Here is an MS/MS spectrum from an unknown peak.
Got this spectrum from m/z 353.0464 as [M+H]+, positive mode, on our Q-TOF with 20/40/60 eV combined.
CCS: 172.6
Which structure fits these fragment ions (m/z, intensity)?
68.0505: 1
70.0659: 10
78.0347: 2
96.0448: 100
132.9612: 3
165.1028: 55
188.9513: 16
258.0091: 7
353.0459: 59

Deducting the [M+H]+ adduct from the precursor gives 353.0464 - 1.0073 = 352.0391 Da.
154 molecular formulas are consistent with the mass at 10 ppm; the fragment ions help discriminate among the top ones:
C12H15ClFN2O5P 0.0 ppm, 94%
C13H15Cl2FN2O4 -0.5 ppm, 93%
C10H17ClF3N2O2PS +0.6 ppm, 94%
C9H14Cl2N8OS +0.8 ppm, 93%
C16H14Cl2N2O3 +2.8 ppm, 93%
Equal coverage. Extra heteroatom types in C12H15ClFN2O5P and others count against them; C16H14Cl2N2O3 stands (+2.8 ppm, RDBE 10).
Candidate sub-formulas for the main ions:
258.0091 C11H10Cl2NO2+, loss of C5H5NO
188.9513 C7H3Cl2O2+, loss of C9H12N2O
165.1028 C9H13N2O+, loss of C7H2Cl2O2
132.9612 C5H3Cl2+, loss of C11H12N2O3
96.0448 C5H6NO+, loss of C11H9Cl2NO2
70.0659 C4H8N+, loss of C12H7Cl2NO3; pyrrolinium (proline/pyrrolidine immonium)
Output: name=3,5-dichloro-2-[3-(pyridin-3-yloxy)pyrrolidine-1-carbonyl]phenol; formula=C16H14Cl2N2O3; smiles=O=C(c1c(O)cc(Cl)cc1Cl)N1CCC(Oc2cccnc2)C1
